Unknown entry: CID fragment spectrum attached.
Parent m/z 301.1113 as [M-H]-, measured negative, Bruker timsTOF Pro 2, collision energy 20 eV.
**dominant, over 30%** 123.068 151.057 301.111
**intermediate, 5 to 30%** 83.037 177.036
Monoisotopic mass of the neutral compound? 302.1179. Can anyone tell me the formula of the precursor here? C15H14FN4O2-. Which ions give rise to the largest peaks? 177.036 C10H6FO2-; 151.057 C9H8FO-; 123.068 C5H7N4-; 83.037 C2H3N4-. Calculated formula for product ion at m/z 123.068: C5H7N4-. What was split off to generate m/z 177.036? C5H8N4. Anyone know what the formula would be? C15H15FN4O2. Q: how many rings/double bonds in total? 10. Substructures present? amide, benzene ring, aryl fluoride. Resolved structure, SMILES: O=C(Nc1nncn1C1CC1)C1CCOc2c(F)cccc21.
